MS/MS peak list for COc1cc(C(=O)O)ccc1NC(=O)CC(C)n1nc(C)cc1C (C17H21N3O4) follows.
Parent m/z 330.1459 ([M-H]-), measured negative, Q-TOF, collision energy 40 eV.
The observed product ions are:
big peaks [>30%]:
95.0608, 107.0365
mid-size peaks [5-30%]:
134.0243, 175.0616
small peaks [<5%]:
152.0352
